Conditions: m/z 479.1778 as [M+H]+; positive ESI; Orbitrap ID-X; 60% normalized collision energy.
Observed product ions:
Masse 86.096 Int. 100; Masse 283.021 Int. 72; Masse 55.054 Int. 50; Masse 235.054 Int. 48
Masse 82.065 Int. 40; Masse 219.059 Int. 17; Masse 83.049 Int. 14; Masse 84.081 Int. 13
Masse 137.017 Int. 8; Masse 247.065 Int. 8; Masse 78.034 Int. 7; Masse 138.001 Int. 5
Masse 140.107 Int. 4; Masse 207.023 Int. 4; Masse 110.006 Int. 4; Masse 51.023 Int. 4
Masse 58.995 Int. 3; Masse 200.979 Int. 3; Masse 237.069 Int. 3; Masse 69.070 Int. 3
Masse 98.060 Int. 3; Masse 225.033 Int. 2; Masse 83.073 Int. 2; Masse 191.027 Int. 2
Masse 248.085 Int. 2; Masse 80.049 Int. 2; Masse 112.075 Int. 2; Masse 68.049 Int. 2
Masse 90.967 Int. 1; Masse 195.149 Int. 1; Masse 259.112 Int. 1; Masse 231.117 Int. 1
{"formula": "C22H30N4O4S2", "smiles": "s1c(-c2noc(C3CCC3)n2)cc(S(=O)(=O)N2CCC(C(=O)N3CCCCC3)CC2)c1C", "name": "1-{[5-(5-CYCLOBUTYL-1,2,4-OXADIAZOL-3-YL)-2-METHYLTHIOPHEN-3-YL]SULFONYL}-4-(PIPERIDINE-1-CARBONYL)PIPERIDINE"}
